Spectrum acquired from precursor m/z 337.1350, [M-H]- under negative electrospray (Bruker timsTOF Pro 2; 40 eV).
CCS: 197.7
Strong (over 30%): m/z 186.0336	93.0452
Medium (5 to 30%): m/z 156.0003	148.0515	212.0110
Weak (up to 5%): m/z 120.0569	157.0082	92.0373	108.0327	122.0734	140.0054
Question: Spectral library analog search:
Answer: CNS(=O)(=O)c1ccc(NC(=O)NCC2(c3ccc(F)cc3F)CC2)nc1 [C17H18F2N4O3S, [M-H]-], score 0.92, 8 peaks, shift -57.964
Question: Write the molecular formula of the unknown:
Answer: C15H22N4O3S
Question: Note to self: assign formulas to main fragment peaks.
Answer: 186.0336 C6H8N3O2S-, 156.0003 C5H4N2O2S-, 148.0515 C7H6N3O-, 120.0569 C6H6N3-, 93.0452 C5H5N2-
Question: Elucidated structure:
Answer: CNS(=O)(=O)c1ccc(NC(=O)NCC2(C3CC3)CCC2)nc1
